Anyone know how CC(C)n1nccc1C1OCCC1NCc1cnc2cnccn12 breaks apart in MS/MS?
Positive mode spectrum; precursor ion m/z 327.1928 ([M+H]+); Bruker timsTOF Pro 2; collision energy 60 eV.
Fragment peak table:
Minor (0-5%): 78.0337 [C5H4N+] | Moderate (5-30%): 120.0558 [C6H6N3+] 79.0289 [C4H3N2+] 81.0446 [C4H5N2+] 93.0451 [C5H5N2+] 105.0451 [C6H5N2+] 106.0403 | Major (30-100%): 132.0561 [C7H6N3+]
Ion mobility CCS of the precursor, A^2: 172.5
